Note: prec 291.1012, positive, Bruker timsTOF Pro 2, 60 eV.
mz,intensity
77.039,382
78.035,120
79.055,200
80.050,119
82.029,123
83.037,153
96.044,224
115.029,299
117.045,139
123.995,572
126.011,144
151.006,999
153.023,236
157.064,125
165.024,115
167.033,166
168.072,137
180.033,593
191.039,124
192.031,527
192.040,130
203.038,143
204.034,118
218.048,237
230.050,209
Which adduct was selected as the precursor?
[M+H]+
What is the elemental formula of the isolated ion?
C14H16ClN4O+
Give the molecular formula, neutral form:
C14H15ClN4O
RDBE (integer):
9
Which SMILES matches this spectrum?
c1(C)c(Cl)cnc(N2CCCC3C(=O)NCC32)c1C#N
